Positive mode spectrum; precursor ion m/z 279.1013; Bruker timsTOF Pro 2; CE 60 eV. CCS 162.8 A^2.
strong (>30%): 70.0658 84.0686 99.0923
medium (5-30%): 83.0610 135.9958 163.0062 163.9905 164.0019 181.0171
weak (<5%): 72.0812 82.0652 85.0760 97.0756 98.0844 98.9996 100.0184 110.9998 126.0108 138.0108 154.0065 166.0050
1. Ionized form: [M+H]+
2. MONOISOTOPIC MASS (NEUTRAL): 278.0934
3. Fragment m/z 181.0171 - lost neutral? C5H10N2
4. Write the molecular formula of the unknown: C13H15ClN4O
5. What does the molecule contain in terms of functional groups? secondary amine; tertiary amine; benzene ring; piperazine; pyrimidine; aryl chloride
6. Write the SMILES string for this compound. O=c1nc(CN2CCNCC2)[nH]c2ccc(Cl)cc12
